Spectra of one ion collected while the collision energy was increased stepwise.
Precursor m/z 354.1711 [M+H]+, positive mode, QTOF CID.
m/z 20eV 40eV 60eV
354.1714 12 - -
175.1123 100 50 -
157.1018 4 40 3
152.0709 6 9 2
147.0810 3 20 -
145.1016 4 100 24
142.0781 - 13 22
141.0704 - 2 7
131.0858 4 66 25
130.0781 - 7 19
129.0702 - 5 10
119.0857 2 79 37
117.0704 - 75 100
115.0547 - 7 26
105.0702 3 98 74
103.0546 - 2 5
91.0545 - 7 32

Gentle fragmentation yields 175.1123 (C12H15O+) as the main ion, while stronger fragmentation makes 117.0704 (C9H9+) the main ion.
What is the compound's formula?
C21H23NO4
Structure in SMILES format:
Cc1ccc(C2(C(=O)Nc3cccc4c3OCCO4)CCOCC2)cc1
